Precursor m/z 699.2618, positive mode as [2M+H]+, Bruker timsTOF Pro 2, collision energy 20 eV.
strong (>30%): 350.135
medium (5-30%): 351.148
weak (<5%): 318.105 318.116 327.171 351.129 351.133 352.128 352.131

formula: C17H20FN3O2S
